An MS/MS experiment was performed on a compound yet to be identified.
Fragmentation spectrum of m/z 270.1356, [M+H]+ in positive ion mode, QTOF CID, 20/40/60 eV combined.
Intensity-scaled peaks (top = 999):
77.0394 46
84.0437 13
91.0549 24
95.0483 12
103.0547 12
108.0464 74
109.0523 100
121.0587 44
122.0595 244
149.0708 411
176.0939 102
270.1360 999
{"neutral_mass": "269.1277", "precursor_ion": "C14H16N5O+", "fragments": "176.0939 C8H10N5+, 77.0394 C6H5+", "diagnostic_ions": "77.0394 = phenyl", "formula": "C14H15N5O", "rdbe": "10", "groups": "benzene ring, pyrimidine", "smiles": "Cc1cc(NCCOc2ccccc2)n2ncnc2n1", "name": "5-methyl-N-(2-phenoxyethyl)-[1,2,4]triazolo[1,5-a]pyrimidin-7-amine"}
